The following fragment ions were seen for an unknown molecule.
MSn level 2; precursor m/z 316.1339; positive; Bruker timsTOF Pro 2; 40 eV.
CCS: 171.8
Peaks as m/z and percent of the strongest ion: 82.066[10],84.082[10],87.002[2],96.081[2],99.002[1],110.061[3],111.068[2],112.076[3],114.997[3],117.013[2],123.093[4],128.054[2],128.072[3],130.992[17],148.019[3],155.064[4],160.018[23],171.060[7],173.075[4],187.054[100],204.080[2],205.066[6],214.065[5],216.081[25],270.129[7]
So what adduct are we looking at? [M+H]+
neutral_monoisotopic_mass: 315.1253
What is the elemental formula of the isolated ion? C13H22N3O4S+
Major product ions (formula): 216.081 C8H14N3O2S+, 187.054 C7H11N2O2S+, 130.992 C3H3N2O2S+, 84.082 C5H10N+, 82.066 C5H8N+
Peak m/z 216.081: C8H14N3O2S+
Determine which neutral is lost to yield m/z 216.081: C5H8O2
Which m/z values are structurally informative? 84.082 = tetrahydropyridinium (piperidine type)
Identify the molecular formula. C13H21N3O4S
Q: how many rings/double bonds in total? 5
What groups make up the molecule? carboxylic acid; sulfonamide; piperidine; imidazole
SMILES: CC(C)Cn1cnc(S(=O)(=O)N2CCC(C(=O)O)CC2)c1
